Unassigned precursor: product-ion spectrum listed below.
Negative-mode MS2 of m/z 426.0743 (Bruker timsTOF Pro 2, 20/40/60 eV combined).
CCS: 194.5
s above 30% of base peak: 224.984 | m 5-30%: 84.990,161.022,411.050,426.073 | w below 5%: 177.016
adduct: [M-H]-
formula: C18H16F3N3O4S
smiles: Cc1c(NS(=O)(=O)c2ccc(OC(F)(F)F)cc2)c(=O)n(-c2ccccc2)n1C
